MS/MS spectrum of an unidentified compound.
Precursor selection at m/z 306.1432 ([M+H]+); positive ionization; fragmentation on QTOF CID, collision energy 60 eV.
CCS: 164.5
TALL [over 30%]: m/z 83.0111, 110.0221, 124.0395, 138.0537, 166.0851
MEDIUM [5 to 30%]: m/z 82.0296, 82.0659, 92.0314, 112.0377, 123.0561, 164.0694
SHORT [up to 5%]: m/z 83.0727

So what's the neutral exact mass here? 305.1351. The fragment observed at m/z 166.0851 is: C9H12NO2+. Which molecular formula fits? C13H18F3N3O2. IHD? 5. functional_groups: amide; tertiary amine; piperidine; trifluoromethyl. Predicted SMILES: FC(F)(F)CN1CCCC(NC(=O)c2nc(C)oc2C)C1. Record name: 2,5-dimethyl-N-[1-(2,2,2-trifluoroethyl)piperidin-3-yl]-1,3-oxazole-4-carboxamide.
